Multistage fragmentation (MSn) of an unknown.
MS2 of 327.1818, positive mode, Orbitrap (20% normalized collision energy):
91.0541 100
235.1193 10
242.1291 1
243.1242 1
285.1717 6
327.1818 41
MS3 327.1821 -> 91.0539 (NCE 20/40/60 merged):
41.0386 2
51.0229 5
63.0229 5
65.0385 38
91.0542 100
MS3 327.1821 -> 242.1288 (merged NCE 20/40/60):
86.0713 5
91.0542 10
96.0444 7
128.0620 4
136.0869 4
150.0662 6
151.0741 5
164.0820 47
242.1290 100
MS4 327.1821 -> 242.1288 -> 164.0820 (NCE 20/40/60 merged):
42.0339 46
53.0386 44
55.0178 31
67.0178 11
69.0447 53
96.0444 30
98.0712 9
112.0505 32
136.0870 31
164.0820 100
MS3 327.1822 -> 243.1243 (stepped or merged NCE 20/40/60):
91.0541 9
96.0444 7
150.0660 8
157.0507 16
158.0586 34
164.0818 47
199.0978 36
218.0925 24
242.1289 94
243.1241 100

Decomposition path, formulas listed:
C18H23N4O2+ -(C11H16N4O2)-> C7H7+
C18H23N4O2+ -(C4H7NO)-> C14H16N3O+ -(C6H6)-> C8H10N3O+
adduct	[M+H]+
formula	C18H22N4O2
smiles	CC(=O)N1CCN(c2nc(C)cc(OCc3ccccc3)n2)CC1
